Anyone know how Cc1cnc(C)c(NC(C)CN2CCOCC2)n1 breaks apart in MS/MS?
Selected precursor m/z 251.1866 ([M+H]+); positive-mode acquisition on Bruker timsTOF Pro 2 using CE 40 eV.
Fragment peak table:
80.0501 14 C5H6N+
107.0607 33 C6H7N2+
123.0794 14
123.0924 8 C7H11N2+
124.0874 5 C6H10N3+
128.1073 25 C7H14NO+
148.0875 4 C8H10N3+
164.1185 100 C9H14N3+
Ion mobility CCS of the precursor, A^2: 157.2
